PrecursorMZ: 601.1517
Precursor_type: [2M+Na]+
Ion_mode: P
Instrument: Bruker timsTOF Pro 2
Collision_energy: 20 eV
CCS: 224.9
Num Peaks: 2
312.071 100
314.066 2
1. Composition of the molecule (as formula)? C12H19NO3S2
